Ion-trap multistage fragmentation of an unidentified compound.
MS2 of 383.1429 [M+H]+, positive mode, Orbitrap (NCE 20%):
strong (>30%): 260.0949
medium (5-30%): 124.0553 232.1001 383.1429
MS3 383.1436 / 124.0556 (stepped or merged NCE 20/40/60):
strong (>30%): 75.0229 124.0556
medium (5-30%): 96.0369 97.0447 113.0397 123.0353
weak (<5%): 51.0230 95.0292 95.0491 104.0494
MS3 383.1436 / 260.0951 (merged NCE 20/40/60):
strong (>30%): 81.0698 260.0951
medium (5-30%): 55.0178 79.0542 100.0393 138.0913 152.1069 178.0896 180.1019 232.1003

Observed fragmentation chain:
C18H24FN2O4S+, minus C11H17NO4S gives C7H7FN+
C18H24FN2O4S+, minus C7H6FN gives C11H18NO4S+
Formula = C18H23FN2O4S
Smiles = CS(=O)(=O)CC1CCCN(C(=O)C2CC(=O)N(c3cccc(F)c3)C2)C1
